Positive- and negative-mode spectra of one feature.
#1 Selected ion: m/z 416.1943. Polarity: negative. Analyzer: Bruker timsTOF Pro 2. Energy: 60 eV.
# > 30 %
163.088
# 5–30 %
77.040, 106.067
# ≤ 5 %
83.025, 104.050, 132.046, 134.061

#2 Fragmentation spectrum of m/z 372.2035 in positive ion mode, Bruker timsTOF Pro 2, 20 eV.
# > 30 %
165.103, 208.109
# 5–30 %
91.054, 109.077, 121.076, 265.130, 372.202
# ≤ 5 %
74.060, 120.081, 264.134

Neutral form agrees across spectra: 371.1961 from 416.1943 as [M+HCOO]-; 371.1962 from 372.2035 as [M+H]+.
Q: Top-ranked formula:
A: C19H25N5O3
Q: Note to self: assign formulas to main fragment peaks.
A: from the [M+HCOO]- precursor, 163.088 C9H11N2O-; 134.061 C8H8NO-; 106.067 C7H8N-; 83.025 C3H3N2O-; 77.040 C6H5-
Q: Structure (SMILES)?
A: Cn1nccc1C1CC(NC(=O)NCC(=O)NCc2ccccc2)CCO1
